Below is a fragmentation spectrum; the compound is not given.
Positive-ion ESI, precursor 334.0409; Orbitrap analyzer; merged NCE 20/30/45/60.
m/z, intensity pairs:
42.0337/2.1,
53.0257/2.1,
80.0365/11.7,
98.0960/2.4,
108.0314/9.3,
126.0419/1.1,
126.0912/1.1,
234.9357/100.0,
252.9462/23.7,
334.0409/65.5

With [M+H]+ as the ion type, we get M = 334.0409 - 1.0073 = 333.0336.
Allowing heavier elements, C11H16IN3O fits at -0.6 ppm (RDBE 5).
Fragment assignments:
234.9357 C5H4IN2O+, loss of C6H13N
108.0314 C5H4N2O+, loss of C6H13IN
80.0365 C4H4N2+, loss of C7H13INO
Each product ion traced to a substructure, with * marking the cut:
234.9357 *C(=O)c1nn(C)cc1I
108.0314 *C(=O)c1nn(C)cc1*
80.0365 *c1cn(C)nc1*
Identified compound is (4-iodo-1-methyl-1H-pyrazol-3-yl)(3-methylpiperidin-1-yl)methanone; C11H16IN3O; CC1CCCN(C(=O)c2nn(C)cc2I)C1
Note: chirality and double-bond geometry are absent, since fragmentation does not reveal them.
